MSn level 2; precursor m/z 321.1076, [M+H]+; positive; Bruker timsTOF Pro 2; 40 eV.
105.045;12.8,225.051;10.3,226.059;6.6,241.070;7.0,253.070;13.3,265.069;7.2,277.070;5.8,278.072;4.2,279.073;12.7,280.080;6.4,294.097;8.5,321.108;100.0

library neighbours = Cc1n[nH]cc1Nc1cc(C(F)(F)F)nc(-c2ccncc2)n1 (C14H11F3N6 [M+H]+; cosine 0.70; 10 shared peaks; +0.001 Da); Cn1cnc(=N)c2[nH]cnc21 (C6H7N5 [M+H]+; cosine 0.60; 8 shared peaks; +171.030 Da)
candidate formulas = C14H11F3N6 (+1.9 ppm), C9H22Cl2N4O4 (-4.6 ppm), C12H17FN2O7 (-5.2 ppm), C7H16F3N6O3P (+9.3 ppm); 69 CHNOPSFCl formulas within 10 ppm
formula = C14H11F3N6
smiles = c1cc(-c2nc(Nc3cnn(C)c3)cc(C(F)(F)F)n2)ccn1
